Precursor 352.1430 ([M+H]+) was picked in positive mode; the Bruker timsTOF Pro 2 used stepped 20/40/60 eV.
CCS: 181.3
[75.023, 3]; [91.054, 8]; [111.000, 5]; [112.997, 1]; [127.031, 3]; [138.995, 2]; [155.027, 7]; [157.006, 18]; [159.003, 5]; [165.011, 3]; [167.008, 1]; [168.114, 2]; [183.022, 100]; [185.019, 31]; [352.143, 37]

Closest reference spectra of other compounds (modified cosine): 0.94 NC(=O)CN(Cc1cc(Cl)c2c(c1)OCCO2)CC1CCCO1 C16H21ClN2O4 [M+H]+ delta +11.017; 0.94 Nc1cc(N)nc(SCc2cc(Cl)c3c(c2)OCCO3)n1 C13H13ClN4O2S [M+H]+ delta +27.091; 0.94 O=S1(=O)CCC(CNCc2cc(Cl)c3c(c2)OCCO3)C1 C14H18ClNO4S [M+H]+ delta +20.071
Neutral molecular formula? C17H22ClN3O3
Fragment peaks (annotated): 183.022 C9H8ClO2+; 157.006 C7H6ClO2+; 155.027 C8H8ClO+; 111.000 C6H4Cl+; 91.054 C7H7+
Give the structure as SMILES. O=C1NCCN1C1CCCN(Cc2cc3c(cc2Cl)OCCO3)C1
